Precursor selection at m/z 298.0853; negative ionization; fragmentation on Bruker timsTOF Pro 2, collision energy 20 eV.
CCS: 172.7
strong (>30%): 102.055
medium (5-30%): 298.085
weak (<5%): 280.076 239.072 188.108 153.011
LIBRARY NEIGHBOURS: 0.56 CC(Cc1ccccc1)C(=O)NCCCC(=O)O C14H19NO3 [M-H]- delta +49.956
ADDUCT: [M-H]-
CANDIDATE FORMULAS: C14H18ClNO4 (+0.5 ppm), C10H11F2N7O2 (-5.5 ppm), C11H17F3NO3P (+9.2 ppm); 39 CHNOPSFCl formulas within 10 ppm
FORMULA: C14H18ClNO4
SMILES: COc1ccc(CCC(=O)N(C)C(C)C(=O)O)cc1Cl
NAME: 2-[3-(3-chloro-4-methoxyphenyl)-N-methylpropanamido]propanoic acid
